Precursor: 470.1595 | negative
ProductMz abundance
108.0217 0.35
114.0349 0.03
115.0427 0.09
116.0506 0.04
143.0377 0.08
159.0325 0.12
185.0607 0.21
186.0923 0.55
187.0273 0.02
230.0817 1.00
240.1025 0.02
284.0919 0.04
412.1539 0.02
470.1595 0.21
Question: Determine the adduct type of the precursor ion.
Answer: [M-H]-
Question: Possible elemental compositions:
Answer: C20H30Cl2F3N3O2 (+0.1 ppm), C28H25NO6 (-3.0 ppm), C16H22F5N7O4 (+3.0 ppm), C11H29ClF2N9O5P (-3.8 ppm), C16H31ClN5O7P (+3.8 ppm); 126 CHNOPSFCl formulas within 5 ppm
Question: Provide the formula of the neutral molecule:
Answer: C28H25NO6
Question: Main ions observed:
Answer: 284.0919 C16H14NO4-; 230.0817 C13H12NO3-; 186.0923 C12H12NO-; 185.0607 C12H9O2-; 159.0325 C9H5NO2-; 143.0377 C9H5NO-; 115.0427 C8H5N-; 108.0217 C6H4O2-
Question: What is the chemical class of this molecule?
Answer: Diphenylethers
Question: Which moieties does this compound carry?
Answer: carboxylic acid; ketone; benzene ring; indole
Question: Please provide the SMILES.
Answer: C(C)(C)C(=O)c1cn(CC(=O)COc2ccc(Oc3ccccc3)cc2)c2ccc(C(=O)O)cc12
Question: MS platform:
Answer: Orbitrap ID-X, MSn scans merged into one pseudo-MS2
Question: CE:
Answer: stepped or merged NCE 20/30/40/60
